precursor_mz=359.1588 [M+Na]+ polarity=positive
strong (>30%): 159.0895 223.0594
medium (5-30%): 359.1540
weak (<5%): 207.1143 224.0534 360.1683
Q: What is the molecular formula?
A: C18H20N6O
Q: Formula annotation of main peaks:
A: 223.0594 C10H8N4NaO+, 159.0895 C8H12N2Na+
Q: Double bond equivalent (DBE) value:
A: 12
Q: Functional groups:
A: urea, pyridine, pyrazole
Q: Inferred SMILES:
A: n1c(NC(=O)N(C)C(C)c2ccccn2)ccn1Cc1ccccn1
Q: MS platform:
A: Bruker timsTOF Pro 2
Q: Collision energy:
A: 20 eV
Q: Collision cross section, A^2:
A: 185.2
